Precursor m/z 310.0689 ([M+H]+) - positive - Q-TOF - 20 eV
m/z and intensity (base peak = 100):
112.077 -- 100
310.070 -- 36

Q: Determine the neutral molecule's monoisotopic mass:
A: 309.0606
Q: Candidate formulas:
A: C8H18F2NO5PS (+1.6 ppm), C13H15N3O2S2 (+3.4 ppm), C10H11ClF3N5O (+3.9 ppm); 69 CHNOPSFCl formulas within 10 ppm
Q: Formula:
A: C13H15N3O2S2
Q: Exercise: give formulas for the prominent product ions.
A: 112.077 C6H10NO+
Q: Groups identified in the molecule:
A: lactam; thioether; thiophene; pyrimidine
Q: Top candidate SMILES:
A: Cn1c(SCCC2CCNC2=O)nc2ccsc2c1=O
